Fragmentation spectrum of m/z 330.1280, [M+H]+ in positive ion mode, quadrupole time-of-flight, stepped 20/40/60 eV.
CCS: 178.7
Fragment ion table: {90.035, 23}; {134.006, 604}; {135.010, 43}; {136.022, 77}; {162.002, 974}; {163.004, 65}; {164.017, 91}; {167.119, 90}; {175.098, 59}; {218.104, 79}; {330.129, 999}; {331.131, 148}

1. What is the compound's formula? C17H19N3O2S
2. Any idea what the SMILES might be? N1(C)CCC2(CCN(C(=O)c3cnc4ccsc4c3)CC2)C1=O
